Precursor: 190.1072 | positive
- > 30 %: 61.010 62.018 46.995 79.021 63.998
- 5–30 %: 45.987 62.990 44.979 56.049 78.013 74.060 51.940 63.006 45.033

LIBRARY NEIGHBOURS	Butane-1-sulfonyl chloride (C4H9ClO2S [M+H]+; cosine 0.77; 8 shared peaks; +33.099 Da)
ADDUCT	[M+H-H2O]+
FORMULA	C8H17NO5
FRAGMENTS	74.060 C3H8NO+; 56.049 C3H6N+; 45.033 C2H5O+
CLASS	Organoheterocyclic compounds / Piperidines
NP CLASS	Alkaloids; Ornithine alkaloids
SMILES	OCCN1CC(O)C(O)C(O)C1CO
NAME	Miglitol
REPORTED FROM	Hintonia latiflora
INSTRUMENT	Orbitrap ID-X
COLLISION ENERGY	NCE 60
